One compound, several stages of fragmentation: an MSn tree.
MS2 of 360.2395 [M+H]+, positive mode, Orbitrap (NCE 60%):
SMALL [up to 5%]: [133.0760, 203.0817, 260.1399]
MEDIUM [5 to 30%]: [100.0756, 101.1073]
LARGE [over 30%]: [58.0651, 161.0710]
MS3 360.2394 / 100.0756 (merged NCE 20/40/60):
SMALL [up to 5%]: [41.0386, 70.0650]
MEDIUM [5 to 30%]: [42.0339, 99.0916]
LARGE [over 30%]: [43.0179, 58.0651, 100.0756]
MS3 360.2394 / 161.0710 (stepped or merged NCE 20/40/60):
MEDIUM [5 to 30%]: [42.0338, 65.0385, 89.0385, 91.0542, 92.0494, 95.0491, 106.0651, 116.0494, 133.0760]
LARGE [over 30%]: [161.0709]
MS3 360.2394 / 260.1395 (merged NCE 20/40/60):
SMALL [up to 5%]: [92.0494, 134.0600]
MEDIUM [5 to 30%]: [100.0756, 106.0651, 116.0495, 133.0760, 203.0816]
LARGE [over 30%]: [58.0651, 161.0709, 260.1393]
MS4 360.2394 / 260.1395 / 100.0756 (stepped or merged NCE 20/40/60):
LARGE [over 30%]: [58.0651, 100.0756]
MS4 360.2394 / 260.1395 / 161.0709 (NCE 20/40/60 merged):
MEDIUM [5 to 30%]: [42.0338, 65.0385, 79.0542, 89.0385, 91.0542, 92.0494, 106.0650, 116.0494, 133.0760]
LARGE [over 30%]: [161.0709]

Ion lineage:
C19H30N5O2+, minus C14H20N4O gives C5H10NO+
C19H30N5O2+, minus C10H21N3O gives C9H9N2O+
C19H30N5O2+, minus C5H12N2 gives C14H18N3O2+, minus C9H8N2O gives C5H10NO+
C19H30N5O2+, minus C5H12N2 gives C14H18N3O2+, minus C5H9NO gives C9H9N2O+
FORMULA	C19H29N5O2
SMILES	Cc1[nH]c(=O)c(C#N)c(C)c1CCC(=O)NCC(C)N1CCN(C)CC1
